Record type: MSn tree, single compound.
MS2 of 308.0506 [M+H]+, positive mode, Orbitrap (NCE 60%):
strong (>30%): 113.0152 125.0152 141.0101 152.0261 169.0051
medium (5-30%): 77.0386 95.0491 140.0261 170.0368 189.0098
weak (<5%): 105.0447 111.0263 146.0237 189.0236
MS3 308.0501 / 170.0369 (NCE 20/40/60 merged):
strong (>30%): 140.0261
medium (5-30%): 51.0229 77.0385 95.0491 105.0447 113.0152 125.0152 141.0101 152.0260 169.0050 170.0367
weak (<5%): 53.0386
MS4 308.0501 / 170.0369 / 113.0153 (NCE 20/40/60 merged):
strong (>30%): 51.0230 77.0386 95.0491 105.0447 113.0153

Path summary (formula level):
C15H15ClNO2S+, minus C7H6OS gives C8H9ClNO+, minus C2H3NO gives C6H6Cl+
1. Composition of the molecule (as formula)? C15H14ClNO2S
2. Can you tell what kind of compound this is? Carboxylic acids and derivatives
3. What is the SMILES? O=C(O)C(c1ccccc1Cl)N1CCc2sccc2C1
4. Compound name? clopidogrel carboxylic acid
